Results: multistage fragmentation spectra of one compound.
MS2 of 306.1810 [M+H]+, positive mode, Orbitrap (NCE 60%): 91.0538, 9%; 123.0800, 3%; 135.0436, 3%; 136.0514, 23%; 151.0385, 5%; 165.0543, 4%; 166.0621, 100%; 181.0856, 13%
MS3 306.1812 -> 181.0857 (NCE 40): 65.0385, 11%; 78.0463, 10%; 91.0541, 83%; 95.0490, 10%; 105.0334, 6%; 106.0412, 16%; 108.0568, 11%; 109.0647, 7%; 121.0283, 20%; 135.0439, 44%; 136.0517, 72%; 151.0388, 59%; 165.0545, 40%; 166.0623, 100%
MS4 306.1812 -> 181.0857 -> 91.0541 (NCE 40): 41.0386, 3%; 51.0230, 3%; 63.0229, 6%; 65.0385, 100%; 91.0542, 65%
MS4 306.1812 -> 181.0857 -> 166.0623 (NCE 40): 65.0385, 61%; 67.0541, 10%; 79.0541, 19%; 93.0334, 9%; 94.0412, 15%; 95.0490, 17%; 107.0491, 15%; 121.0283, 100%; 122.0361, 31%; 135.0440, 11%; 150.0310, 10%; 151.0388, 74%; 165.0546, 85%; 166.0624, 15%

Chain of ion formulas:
C16H24N3O3+ -(C6H11N3)-> C10H13O3+ -(C3H6O3)-> C7H7+
C16H24N3O3+ -(C6H11N3)-> C10H13O3+ -(CH3)-> C9H10O3+
- What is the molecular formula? C16H23N3O3
- What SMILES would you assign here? O(C)c1ccc(CNCCCn2ccnc2)c(OC)c1OC
- Exam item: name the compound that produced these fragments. 3-(1H-imidazol-1-yl)-N-(2,3,4-trimethoxybenzyl)-1-propanamine
